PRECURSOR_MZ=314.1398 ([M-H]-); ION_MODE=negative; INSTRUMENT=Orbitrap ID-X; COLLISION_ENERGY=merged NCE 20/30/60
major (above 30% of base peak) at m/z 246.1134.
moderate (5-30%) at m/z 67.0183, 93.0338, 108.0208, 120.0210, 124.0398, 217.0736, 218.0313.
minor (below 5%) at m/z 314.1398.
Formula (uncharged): C18H21NO4. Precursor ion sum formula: C18H20NO4-. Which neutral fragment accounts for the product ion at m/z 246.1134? C4H4O. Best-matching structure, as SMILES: CCOc1ccc(C(=O)NCC(O)(c2ccco2)C2CC2)cc1.
